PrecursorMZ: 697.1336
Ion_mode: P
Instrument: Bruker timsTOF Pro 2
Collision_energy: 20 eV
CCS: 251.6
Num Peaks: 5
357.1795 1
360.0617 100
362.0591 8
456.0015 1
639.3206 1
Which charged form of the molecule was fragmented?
[2M+Na]+
What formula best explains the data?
C16H16ClNO5
Write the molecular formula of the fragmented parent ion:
C32H32Cl2N2NaO10+
